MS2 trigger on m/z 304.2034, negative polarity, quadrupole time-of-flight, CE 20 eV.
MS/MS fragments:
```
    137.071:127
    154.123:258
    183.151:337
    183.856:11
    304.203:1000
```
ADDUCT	[M-H]-
FORMULA	C17H27N3O2
SMILES	Cc1c[nH]c(=O)c(CNC(=O)C(CN)C2CCCCCC2)c1
